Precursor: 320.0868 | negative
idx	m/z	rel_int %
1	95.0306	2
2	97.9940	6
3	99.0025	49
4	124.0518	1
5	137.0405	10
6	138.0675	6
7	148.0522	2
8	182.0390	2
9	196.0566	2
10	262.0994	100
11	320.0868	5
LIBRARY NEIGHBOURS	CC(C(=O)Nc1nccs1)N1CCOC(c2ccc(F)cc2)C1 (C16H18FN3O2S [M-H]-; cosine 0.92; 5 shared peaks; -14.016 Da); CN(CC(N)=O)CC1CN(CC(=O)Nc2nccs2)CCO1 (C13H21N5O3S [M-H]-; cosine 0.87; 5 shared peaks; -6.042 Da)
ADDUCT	[M-H]-
NEUTRAL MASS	321.0947
FORMULA	C15H16FN3O2S
SMILES	O=C(CN1CCOC(c2cccc(F)c2)C1)Nc1nccs1
INSTRUMENT	Bruker timsTOF Pro 2
COLLISION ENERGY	40 eV
CCS	175.4
